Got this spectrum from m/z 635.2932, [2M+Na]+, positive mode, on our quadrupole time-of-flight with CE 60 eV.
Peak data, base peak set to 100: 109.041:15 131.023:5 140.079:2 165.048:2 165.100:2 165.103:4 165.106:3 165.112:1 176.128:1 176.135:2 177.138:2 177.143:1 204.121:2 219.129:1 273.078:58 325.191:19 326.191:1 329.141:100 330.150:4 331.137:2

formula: C15H22N4OS
fragments: 329.141 C15H22N4NaOS+; 273.078 C11H14N4NaOS+; 165.103 C9H13N2O+; 131.023 C7H3N2O+; 109.041 C5H5N2O+
groups: amide, pyrazole, thiazole
smiles: Cc1c(C(=O)N(C)CCc2nccs2)cnn1C(C)(C)C
name: 1-tert-butyl-N,5-dimethyl-N-[2-(1,3-thiazol-2-yl)ethyl]-1H-pyrazole-4-carboxamide
